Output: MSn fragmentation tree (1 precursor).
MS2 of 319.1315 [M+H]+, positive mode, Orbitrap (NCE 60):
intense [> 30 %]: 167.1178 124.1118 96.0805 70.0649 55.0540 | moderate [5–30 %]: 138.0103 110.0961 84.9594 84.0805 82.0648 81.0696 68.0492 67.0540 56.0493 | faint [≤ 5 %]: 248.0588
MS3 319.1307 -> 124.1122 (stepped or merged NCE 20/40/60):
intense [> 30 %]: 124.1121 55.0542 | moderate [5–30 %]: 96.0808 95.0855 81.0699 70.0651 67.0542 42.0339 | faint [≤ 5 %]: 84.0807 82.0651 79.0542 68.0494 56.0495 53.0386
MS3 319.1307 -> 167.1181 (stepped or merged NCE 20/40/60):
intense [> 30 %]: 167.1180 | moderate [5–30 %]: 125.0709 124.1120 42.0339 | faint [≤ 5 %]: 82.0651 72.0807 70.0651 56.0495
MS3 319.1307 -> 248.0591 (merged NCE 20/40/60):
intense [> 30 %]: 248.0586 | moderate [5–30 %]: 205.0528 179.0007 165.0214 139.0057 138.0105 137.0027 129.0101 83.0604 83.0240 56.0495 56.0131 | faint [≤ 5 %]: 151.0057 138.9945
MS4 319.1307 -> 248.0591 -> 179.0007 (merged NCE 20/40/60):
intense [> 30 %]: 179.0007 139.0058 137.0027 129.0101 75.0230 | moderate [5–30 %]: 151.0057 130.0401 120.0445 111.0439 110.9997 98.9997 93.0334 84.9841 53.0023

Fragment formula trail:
C16H20ClN4O+ -(C8H6ClN3O)-> C8H14N+
C16H20ClN4O+ -(C4H9N)-> C12H11ClN3O+ -(C4H7N)-> C8H4ClN2O+
Formula: C16H19ClN4O
Smiles: Clc1cccc(-c2nnc(NC3CCN(C4CC4)CC3)o2)c1
